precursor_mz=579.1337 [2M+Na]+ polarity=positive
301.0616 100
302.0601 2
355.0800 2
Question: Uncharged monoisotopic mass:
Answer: 278.0725
Question: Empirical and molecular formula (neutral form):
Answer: C13H14N2O3S
Question: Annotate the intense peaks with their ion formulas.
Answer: 301.0616 C13H14N2NaO3S+
Question: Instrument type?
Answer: Bruker timsTOF Pro 2
Question: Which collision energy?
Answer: 60 eV
Question: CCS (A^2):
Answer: 231.3
